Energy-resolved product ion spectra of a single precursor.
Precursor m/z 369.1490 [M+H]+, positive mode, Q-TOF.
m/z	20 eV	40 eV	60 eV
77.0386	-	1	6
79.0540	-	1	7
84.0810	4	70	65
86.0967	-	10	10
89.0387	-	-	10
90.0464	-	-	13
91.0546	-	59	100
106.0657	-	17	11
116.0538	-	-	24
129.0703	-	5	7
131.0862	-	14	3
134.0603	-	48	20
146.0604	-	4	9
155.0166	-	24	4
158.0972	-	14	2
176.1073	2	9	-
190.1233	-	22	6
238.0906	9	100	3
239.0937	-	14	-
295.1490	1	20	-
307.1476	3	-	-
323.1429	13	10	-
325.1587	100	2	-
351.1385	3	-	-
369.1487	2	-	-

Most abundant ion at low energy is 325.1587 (C16H25N2O3S+); at high energy it is 91.0546 (C7H7+).
Fragments: 325.1587 C16H25N2O3S+, 323.1429 C16H23N2O3S+, 295.1490 C15H23N2O2S+, 238.0906 C12H16NO2S+, 158.0972 C11H12N+, 155.0166 C7H7O2S+, 134.0603 C8H8NO+, 106.0657 C7H8N+
Formula: C17H24N2O5S
Smiles: CC(C)(C(=O)O)C(=O)NCc1cccc(S(=O)(=O)N2CCCCC2)c1
Name: 2,2-dimethyl-2-({[3-(piperidine-1-sulfonyl)phenyl]methyl}carbamoyl)acetic acid
